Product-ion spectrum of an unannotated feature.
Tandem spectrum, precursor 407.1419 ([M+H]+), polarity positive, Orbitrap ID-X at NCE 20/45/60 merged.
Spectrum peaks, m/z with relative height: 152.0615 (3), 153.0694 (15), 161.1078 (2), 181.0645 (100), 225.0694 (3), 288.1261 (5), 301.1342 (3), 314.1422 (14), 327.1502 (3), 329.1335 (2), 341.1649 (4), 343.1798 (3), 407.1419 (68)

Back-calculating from [M+H]+, 407.1419 - 1.0073 yields a neutral mass of 406.1346 Da.
Within 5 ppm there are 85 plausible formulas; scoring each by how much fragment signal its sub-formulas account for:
C13H20F2N8O3S -0.2 ppm, 100%
C23H22N2O3S -1.2 ppm, 100%
C17H23N6O2PS +1.3 ppm, 100%
C21H16F2N6O -1.8 ppm, 94%
C12H27FN4O6S2 -2.4 ppm, 95%
Equal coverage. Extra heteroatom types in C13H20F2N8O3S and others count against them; C23H22N2O3S stands (-1.2 ppm, RDBE 14).
Fragments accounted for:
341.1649 C23H21N2O+, loss of H2O2S
327.1502 C22H19N2O+, loss of CH4O2S
314.1422 C21H18N2O+, loss of C2H5O2S
288.1261 C19H16N2O+, loss of C4H7O2S
181.0645 C13H9O+, loss of C10H14N2O2S
Product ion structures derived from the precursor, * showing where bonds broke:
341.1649 *CCCCN(*)c1ccc(NC(=O)c2ccc(-c3ccccc3)cc2)cc1
327.1502 *CCCN(*)c1ccc(NC(=O)c2ccc(-c3ccccc3)cc2)cc1
314.1422 *CCN(*)c1ccc(NC(=O)c2ccc(-c3ccccc3)cc2)cc1
288.1261 *N(*)c1ccc(NC(=O)c2ccc(-c3ccccc3)cc2)cc1
Annotation: c1(N2CCCCS2(=O)=O)ccc(NC(=O)c2ccc(-c3ccccc3)cc2)cc1, C23H22N2O3S
